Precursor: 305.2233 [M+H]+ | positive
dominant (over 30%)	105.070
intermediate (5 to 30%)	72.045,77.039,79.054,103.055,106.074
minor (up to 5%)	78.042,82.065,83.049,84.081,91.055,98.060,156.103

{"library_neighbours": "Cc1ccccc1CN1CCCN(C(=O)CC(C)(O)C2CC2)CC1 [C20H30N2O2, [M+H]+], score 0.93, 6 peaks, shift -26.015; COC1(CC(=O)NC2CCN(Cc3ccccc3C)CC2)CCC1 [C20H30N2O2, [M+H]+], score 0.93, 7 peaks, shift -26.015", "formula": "C18H28N2O2", "fragments": "105.070 C8H9+, 103.055 C8H7+, 79.054 C6H7+, 77.039 C6H5+, 72.045 C3H6NO+", "groups": "amide, secondary amine, benzene ring", "smiles": "Cc1ccccc1CC(C)NCC1CCC(C(=O)N(C)C)O1", "instrument": "Bruker timsTOF Pro 2", "collision_energy": "60 eV", "ccs": "172.4"}
